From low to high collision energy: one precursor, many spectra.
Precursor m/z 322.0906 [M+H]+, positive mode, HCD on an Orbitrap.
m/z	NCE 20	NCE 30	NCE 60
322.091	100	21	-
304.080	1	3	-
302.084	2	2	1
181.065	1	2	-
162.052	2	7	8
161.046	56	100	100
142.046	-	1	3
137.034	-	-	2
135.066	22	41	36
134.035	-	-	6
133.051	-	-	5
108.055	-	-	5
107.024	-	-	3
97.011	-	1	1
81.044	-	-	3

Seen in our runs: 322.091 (C14H11F3N5O+) tops the low-energy scan, 161.046 (C7H5N4O+) tops the high-energy scan.
Q: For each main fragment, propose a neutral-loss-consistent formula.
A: 161.046 C7H5N4O+; 135.066 C6H7N4+
Q: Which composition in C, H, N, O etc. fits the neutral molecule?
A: C14H10F3N5O
Q: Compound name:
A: 3-{[1,2,4]TRIAZOLO[1,5-A]PYRIDIN-8-YL}-1-[3-(TRIFLUOROMETHYL)PHENYL]UREA
Q: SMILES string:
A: O=C(Nc1cccc(C(F)(F)F)c1)Nc1cccn2ncnc12
